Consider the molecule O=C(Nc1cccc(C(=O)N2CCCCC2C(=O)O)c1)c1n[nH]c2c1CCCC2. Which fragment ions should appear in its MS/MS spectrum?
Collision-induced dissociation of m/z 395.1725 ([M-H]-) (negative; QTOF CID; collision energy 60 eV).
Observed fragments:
mz: [93.0447, 94.0310, 119.0619, 121.0774, 128.0742, 146.0718, 184.0743, 197.1080, 201.1050, 203.1186, 229.1012, 268.1074]
I: [12, 6, 26, 100, 3, 16, 4, 3, 4, 7, 5, 3]
Ion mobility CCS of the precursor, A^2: 209.3
